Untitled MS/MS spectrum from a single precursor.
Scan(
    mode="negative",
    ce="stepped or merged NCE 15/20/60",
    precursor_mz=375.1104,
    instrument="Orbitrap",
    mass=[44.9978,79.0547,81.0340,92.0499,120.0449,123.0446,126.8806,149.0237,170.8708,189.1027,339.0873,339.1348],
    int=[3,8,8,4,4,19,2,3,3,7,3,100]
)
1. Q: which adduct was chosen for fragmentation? [M+Cl]-
2. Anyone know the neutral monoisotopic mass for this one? 340.1423
3. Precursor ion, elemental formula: C19H20ClN2O4-
4. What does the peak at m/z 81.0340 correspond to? C5H5O-
5. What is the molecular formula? C19H20N2O4
6. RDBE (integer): 11
7. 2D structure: C1CCCN1C(=O)c1ccccc1NC(=O)c1c(C)cc(=O)oc1C
